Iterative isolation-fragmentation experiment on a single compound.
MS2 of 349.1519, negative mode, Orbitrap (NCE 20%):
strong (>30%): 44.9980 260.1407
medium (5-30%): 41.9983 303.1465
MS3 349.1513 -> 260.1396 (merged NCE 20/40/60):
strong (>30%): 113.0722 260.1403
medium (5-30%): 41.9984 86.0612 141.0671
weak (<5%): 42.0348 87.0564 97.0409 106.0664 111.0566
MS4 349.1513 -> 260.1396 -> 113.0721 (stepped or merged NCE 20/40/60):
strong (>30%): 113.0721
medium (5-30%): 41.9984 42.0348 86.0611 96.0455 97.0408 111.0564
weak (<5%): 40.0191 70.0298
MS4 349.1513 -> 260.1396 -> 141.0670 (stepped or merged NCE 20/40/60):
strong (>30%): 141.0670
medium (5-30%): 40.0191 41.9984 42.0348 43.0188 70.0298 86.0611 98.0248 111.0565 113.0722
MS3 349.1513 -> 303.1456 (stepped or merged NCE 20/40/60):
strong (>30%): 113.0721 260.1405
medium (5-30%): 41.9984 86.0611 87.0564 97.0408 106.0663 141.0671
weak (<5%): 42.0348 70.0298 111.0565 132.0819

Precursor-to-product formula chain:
C16H21N4O5- -(C2H3NO3)-> C14H18N3O2- -(C9H9NO)-> C5H9N2O-
C16H21N4O5- -(C2H3NO3)-> C14H18N3O2- -(C8H9N)-> C6H9N2O2-
C16H21N4O5- -(CH2O2)-> C15H19N4O3-
adduct: [M+HCOO]-
formula: C15H20N4O3
smiles: Cc1ccc(N2CCC(NC(=O)C(C)NC(N)=O)C2=O)cc1
